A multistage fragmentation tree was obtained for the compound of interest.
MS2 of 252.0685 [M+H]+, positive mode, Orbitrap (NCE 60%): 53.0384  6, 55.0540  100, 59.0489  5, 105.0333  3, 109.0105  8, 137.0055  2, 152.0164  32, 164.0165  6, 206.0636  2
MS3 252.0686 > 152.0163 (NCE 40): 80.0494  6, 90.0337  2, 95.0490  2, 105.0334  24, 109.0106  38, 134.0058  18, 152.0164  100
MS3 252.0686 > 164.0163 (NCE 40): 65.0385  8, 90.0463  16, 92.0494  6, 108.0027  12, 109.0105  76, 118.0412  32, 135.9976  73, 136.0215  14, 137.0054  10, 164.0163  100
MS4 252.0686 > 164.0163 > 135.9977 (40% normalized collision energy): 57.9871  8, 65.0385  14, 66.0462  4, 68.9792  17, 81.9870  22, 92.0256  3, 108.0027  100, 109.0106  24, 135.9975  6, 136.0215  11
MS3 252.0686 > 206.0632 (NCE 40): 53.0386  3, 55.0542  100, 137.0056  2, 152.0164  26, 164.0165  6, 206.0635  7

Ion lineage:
C12H14NO3S+ -(C5H8O2)-> C7H6NOS+
C12H14NO3S+ -(C4H8O2)-> C8H6NOS+ -(CH2N)-> C7H4OS+
C12H14NO3S+ -(CH2O2)-> C11H12NOS+
{"formula": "C12H13NO3S", "smiles": "CC(C)C(C(=O)O)n1sc2ccccc2c1=O"}
